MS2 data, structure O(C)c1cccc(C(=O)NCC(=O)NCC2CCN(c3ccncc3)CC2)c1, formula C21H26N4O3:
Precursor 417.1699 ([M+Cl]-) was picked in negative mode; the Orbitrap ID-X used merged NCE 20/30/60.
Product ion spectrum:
44.9977 46
135.0445 32
147.0445 26
192.0657 32
381.1929 100
417.1705 30
